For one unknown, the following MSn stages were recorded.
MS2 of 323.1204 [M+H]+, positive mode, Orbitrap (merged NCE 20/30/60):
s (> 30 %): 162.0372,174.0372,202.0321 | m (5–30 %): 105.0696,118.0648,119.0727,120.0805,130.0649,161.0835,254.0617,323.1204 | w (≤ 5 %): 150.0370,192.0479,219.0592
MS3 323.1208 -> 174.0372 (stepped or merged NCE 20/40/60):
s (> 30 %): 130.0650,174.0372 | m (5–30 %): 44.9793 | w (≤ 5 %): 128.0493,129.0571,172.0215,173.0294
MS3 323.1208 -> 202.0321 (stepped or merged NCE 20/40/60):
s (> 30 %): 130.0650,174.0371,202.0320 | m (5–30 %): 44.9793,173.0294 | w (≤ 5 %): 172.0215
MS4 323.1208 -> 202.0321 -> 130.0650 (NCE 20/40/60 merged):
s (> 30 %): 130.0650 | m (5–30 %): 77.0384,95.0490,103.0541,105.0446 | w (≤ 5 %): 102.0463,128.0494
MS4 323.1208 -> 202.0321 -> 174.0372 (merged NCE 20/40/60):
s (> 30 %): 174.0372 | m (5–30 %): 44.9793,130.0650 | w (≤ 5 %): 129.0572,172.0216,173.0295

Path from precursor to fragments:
C19H19N2OS+ -(C9H11NO)-> C10H8NS+
C19H19N2OS+ -(C8H11N)-> C11H8NOS+ -(C2OS)-> C9H8N+
C19H19N2OS+ -(C8H11N)-> C11H8NOS+ -(CO)-> C10H8NS+
FORMULA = C19H18N2OS
SMILES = Cn1cc(SCC(=O)N2CCc3ccccc32)c2ccccc21
